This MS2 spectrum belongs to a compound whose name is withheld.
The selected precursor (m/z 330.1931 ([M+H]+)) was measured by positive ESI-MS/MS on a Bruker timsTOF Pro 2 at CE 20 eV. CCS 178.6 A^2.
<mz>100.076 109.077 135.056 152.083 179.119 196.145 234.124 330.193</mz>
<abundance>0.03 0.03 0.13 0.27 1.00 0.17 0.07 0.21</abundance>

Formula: C17H23N5O2
Groups: urea, pyridine, pyrazole
Name: 3-[(2R,3S)-2-(1-ethyl-1H-pyrazol-4-yl)oxan-3-yl]-1-(4-methylpyridin-3-yl)urea
Smiles: CCn1cc(C2OCCCC2NC(=O)Nc2cnccc2C)cn1
